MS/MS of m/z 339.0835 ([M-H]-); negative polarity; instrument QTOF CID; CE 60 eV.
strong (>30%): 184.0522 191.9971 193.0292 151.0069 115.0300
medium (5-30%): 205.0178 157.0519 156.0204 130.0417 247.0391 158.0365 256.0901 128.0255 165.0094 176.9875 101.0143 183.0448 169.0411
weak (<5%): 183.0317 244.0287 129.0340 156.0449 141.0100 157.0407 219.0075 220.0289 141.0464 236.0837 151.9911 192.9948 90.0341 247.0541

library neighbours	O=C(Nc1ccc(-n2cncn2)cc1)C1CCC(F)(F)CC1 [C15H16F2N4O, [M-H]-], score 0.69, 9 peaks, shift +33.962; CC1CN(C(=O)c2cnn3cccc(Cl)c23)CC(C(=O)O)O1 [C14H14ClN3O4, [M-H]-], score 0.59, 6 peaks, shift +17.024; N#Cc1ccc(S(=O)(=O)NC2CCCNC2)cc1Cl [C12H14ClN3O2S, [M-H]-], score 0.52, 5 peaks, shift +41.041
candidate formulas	C10H13ClN10O2 (-1.1 ppm), C15H15ClF2N4O (+1.6 ppm), C12H16ClF3N4O2 (-1.8 ppm), C23H16OS (-4.1 ppm), C14H25ClO3S2 (-7.6 ppm); 96 CHNOPSFCl formulas within 10 ppm
formula	C15H15ClF2N4O
fragments	247.0391 C11H8ClN4O-; 244.0287 C12H7ClN3O-; 219.0075 C9H4ClN4O-; 193.0292 C8H6ClN4-; 184.0522 C10H6N3O-; 183.0317 C9H3N4O-; 157.0519 C8H5N4-; 156.0449 C10H6NO-
smiles	O=C(Nc1ccc(-n2cncn2)c(Cl)c1)C1CCC(F)(F)CC1
